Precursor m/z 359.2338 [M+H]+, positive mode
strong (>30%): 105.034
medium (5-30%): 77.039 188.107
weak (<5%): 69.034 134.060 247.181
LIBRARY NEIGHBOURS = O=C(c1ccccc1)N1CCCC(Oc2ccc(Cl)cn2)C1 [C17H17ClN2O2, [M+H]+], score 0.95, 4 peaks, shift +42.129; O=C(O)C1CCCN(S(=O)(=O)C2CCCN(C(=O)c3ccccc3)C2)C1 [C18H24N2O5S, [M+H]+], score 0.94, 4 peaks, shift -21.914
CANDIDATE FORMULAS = C14H30N8OS (+0.5 ppm), C19H35O4P (-2.2 ppm), C21H30N2O3 (+2.5 ppm), C15H31N6O2P (+5.3 ppm); 29 CHNOPSFCl formulas within 10 ppm
FORMULA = C21H30N2O3
FRAGMENTS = 188.107 C12H14NO+, 105.034 C7H5O+, 77.039 C6H5+
SMILES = CCCN(C(=O)C1CCOC1C)C1CCN(C(=O)c2ccccc2)CC1
INSTRUMENT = Bruker timsTOF Pro 2
COLLISION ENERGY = 40 eV
CCS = 190.9
